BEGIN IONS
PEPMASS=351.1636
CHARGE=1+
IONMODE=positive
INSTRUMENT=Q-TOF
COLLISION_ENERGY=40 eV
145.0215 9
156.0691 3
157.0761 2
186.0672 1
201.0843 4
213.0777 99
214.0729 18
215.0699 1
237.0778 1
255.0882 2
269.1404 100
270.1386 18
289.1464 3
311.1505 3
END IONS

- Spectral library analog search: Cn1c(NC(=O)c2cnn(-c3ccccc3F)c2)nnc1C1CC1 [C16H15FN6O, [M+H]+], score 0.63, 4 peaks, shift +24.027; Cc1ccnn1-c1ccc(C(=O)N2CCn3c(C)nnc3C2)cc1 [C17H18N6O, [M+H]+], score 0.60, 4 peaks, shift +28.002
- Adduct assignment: [M+H]+
- what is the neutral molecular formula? C17H20F2N4O2
- Assign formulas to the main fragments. 311.1505 C17H19N4O2+, 289.1464 C15H18FN4O+, 213.0777 C11H9N4O+, 201.0843 C9H11F2N2O+, 145.0215 C5H3F2N2O+
- Annotated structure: CC(=O)Nc1cccc(NC(=O)c2nn(CC(C)C)cc2C(F)F)c1
